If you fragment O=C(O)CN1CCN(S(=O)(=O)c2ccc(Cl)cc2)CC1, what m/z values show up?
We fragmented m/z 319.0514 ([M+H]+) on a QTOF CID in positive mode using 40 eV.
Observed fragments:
mz <- c(70.0656, 74.0598, 82.0524, 83.0607, 84.0682, 97.0764, 99.0920, 102.0552, 110.9998, 174.9613, 273.0460)
intensity <- c(5, 3, 2, 8, 5, 61, 82, 26, 11, 4, 100)
ann <- c("C4H8N+", "C3H8NO+", "C4H6N2+", "C4H7N2+", "C4H8N2+", "C5H9N2+", "C5H11N2+", "C4H8NO2+", "C6H4Cl+", "C6H4ClO2S+", "C11H14ClN2O2S+")
Ion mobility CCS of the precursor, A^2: 172.7
